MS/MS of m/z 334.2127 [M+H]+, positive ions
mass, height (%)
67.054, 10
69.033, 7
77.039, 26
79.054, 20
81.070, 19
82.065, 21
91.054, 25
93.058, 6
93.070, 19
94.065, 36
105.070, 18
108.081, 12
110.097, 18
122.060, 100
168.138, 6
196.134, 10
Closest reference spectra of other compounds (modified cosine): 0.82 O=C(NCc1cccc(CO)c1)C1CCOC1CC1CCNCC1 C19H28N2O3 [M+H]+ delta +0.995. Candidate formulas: C18H27N3O3 (+0.5 ppm), C11H27N9OS (-1.5 ppm), C11H24FN9O2 (+5.2 ppm), C16H24FN7 (-6.9 ppm), C18H27F4N (-7.6 ppm); 16 CHNOPSFCl formulas within 10 ppm. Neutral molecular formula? C18H27N3O3. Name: (2R,3R)-2-{[1-(3,5-dimethyl-1H-pyrrole-2-carbonyl)piperidin-4-yl]methyl}oxolane-3-carboxamide. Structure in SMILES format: Cc1cc(C)c(C(=O)N2CCC(CC3OCCC3C(N)=O)CC2)[nH]1. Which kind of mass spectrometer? Bruker timsTOF Pro 2. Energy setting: 60 eV. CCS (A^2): 174.8.
